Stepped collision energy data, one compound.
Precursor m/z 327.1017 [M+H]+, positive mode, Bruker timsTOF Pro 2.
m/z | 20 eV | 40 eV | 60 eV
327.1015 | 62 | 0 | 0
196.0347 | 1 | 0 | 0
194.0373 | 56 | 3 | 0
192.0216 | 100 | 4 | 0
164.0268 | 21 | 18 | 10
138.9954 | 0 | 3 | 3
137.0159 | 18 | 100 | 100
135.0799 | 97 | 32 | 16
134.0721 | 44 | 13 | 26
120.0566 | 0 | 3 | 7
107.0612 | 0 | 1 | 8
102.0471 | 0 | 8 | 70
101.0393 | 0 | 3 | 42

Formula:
C17H15ClN4O
SMILES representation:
Clc1ccc(-c2nc(CN3CCc4cncnc4C3)co2)cc1
Compound:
2-(4-chlorophenyl)-4-({5H,6H,7H,8H-pyrido[3,4-d]pyrimidin-7-yl}methyl)-1,3-oxazole
